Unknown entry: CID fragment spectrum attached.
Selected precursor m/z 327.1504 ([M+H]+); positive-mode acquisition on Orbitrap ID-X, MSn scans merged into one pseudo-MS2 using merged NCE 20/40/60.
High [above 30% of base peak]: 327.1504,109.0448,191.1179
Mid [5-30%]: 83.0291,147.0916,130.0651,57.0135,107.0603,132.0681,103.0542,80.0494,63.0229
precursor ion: C19H20FN2O2+
fragments: 191.1179 C11H15N2O+; 147.0916 C9H11N2+; 132.0681 C8H8N2+; 130.0651 C9H8N+; 109.0448 C7H6F+; 107.0603 C6H7N2+; 103.0542 C8H7+; 80.0494 C5H6N+
formula: C19H19FN2O2
smiles: N(C(=O)Cc1ccc(F)cc1)c1ccc(N2CCCCC2=O)cc1
